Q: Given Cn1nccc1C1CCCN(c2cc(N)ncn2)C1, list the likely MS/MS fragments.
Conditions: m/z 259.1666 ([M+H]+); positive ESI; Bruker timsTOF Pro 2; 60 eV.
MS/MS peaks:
> 30 % at m/z 123.067 [C5H7N4+] / 95.060 [C5H7N2+] / 95.048 [C4H5N3+] / 135.067 [C6H7N4+] / 109.064 [C5H7N3+].
5–30 % at m/z 133.077 [C8H9N2+] / 67.029 [C3H3N2+] / 119.060 [C7H7N2+] / 119.048 [C6H5N3+] / 79.028 [C4H3N2+] / 93.057 [C6H7N+] / 163.098 [C8H11N4+].
Collision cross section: 158.2
